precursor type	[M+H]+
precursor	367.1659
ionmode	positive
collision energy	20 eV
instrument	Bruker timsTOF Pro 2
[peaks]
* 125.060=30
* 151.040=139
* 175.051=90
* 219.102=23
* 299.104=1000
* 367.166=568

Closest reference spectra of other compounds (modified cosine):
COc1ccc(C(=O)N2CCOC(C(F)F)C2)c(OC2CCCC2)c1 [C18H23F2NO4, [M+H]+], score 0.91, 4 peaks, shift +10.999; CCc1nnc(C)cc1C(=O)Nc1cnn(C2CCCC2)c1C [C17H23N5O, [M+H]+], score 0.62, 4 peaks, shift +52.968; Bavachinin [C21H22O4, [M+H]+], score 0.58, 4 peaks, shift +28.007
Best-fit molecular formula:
C21H22N2O4
Which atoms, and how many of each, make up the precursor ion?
C21H23N2O4+
Give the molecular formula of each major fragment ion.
299.104 C16H15N2O4+, 175.051 C9H7N2O2+, 151.040 C8H7O3+, 125.060 C7H9O2+
Calc. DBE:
12
Assigned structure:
c12ccc(NC(=O)c3ccc(OC4CCCC4)c(OC)c3)cc1C(=O)NC2
Which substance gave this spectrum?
4-(cyclopentyloxy)-3-methoxy-N-(3-oxo-2,3-dihydro-1H-isoindol-5-yl)benzamide
